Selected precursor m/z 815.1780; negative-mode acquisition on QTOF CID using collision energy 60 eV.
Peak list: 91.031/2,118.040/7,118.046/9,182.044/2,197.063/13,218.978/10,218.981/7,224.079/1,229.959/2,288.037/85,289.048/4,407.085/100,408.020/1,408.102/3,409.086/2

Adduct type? [2M-H]-
Formula: C17H20N4O4S2
Output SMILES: CCCC(NS(=O)(=O)c1cccc(S(C)(=O)=O)c1)c1nnc2ccccn12
